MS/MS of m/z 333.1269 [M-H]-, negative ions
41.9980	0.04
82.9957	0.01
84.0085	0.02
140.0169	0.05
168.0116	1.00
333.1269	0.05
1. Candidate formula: C17H22N2O3S
2. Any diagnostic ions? 41.9980 = cyanate
3. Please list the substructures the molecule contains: alcohol; urea; benzene ring; thiophene
4. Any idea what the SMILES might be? CCCCOc1ccc(NC(=O)NCC(O)c2cccs2)cc1
5. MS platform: Orbitrap ID-X
6. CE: NCE 15%
